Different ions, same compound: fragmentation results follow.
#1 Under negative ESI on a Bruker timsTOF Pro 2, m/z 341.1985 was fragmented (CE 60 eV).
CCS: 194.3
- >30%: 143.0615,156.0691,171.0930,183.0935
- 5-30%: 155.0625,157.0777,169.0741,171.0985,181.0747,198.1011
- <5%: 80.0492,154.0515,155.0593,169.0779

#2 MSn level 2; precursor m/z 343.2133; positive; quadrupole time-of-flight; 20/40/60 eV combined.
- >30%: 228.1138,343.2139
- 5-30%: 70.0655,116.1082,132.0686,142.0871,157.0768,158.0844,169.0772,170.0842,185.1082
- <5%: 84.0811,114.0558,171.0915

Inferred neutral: 342.2058 from 341.1985 as [M-H]-; 342.2060 from 343.2133 as [M+H]+
1. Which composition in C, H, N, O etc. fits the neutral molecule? C19H26N4O2
2. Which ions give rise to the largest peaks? from the [M+H]+ precursor, 228.1138 C13H14N3O+, 185.1082 C12H13N2+, 158.0844 C10H10N2+, 142.0871 C7H12NO2+, 116.1082 C6H14NO+
3. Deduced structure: COC1CCN(C(=O)N2CCC(c3nc4ccccc4[nH]3)CC2)CC1
